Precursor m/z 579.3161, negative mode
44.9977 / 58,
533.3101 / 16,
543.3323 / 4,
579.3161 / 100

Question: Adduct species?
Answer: [M+HCOO]-
Question: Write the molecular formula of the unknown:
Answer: C30H46O8
Question: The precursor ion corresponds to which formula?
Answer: C31H47O10-
Question: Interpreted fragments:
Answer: 533.3101 C30H45O8-; 44.9977 CHO2-
Question: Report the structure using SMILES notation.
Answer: COC1C(O)C(C)OC(OC2CCC3(C)C(CCC4C3CCC3(C)C(C5=CC(=O)OC5)CCC43O)C2)C1O
Question: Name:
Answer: Neriifolin
Question: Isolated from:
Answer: Nerium oleander, Thevetia peruviana, among others
Question: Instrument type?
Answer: Orbitrap ID-X
Question: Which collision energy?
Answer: NCE 15%
